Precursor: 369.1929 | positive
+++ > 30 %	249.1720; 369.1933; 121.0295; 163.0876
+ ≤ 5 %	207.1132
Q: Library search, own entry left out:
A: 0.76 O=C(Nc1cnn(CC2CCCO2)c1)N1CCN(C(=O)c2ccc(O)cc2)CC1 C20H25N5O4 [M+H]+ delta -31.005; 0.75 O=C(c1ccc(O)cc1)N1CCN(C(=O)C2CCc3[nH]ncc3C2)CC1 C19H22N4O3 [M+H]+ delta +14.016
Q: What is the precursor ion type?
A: [M+H]+
Q: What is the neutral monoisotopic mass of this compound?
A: 368.1848
Q: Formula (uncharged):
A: C20H24N4O3
Q: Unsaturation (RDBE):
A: 11
Q: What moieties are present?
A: amide; phenol; benzene ring; piperazine; pyrimidine
Q: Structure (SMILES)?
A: Cc1ncc(C(=O)N2CCN(C(=O)c3ccc(O)cc3)CC2)c(C(C)C)n1
Q: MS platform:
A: Bruker timsTOF Pro 2
Q: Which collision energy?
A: 20 eV
Q: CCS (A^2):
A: 194.0
